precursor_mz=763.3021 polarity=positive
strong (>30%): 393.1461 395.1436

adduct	[2M+Na]+
formula	C20H23ClN4O
precursor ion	C40H46Cl2N8NaO2+
instrument	Bruker timsTOF Pro 2
collision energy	60 eV
ccs	275.8
